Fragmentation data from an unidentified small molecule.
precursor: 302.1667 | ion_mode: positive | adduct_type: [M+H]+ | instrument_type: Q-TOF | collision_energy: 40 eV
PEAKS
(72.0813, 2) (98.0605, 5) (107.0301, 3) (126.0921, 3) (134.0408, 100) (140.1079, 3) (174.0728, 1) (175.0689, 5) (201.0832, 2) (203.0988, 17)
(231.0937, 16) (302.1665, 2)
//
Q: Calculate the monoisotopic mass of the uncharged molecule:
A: 301.1590
Q: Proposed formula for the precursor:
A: C17H21FN3O+
Q: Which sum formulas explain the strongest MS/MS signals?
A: 231.0937 C13H12FN2O+, 203.0988 C12H12FN2+, 175.0689 C10H8FN2+, 134.0408 C8H5FN+, 98.0605 C5H8NO+
Q: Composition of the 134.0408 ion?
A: C8H5FN+
Q: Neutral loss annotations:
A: C4H9N (pyrrolidine) to 231.0937
Q: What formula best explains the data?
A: C17H20FN3O
Q: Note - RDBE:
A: 9
Q: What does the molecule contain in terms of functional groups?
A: amide, tertiary amine, nitrile, benzene ring, pyrrolidine, aryl fluoride
Q: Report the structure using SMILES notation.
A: C1(C(=O)N2CCCC2)CCN(Cc2ccc(F)cc2C#N)C1
